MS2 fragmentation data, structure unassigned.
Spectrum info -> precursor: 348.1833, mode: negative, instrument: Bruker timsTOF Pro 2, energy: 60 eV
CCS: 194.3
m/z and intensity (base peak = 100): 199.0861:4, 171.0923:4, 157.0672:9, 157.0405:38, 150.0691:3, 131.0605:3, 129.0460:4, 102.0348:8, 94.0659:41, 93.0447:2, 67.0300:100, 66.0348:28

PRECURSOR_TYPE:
[M-H]-
Assigned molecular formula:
C20H23N5O
Best-matching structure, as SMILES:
CC(C)c1c(NC(=O)c2ccnn2C2CCC2)cnn1-c1ccccc1
